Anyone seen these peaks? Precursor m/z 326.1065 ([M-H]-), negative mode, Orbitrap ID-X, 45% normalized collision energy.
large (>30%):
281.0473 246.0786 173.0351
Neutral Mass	327.1138
Precursor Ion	C18H17ClN3O-
Formula	C18H18ClN3O
Rdbe	11
Class	Quinolines and derivatives / Aminoquinolines and derivatives
Groups	phenol, secondary amine, aniline nitrogen, benzene ring, pyridine, aryl chloride
Smiles	CCNCc1cc(Nc2ccnc3cc(Cl)ccc23)ccc1O
Name	desethylamodiaquine
